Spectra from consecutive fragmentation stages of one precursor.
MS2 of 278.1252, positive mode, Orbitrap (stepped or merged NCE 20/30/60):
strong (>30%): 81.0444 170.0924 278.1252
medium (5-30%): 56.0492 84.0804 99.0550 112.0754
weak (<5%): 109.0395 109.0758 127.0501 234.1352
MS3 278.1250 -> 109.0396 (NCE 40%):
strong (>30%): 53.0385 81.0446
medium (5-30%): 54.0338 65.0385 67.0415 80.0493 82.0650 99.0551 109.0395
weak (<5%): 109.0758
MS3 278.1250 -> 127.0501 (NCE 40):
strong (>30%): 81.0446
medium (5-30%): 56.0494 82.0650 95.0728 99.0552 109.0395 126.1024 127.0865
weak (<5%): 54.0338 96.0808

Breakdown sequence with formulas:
C12H16N5O3+ -(C7H11N3O2)-> C5H5N2O+
C12H16N5O3+ -(C7H9N3O)-> C5H7N2O2+
Adduct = [M+H]+
Formula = C12H15N5O3
Smiles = O=C(Cc1ccn[nH]1)N1CCC(c2n[nH]c(=O)o2)CC1
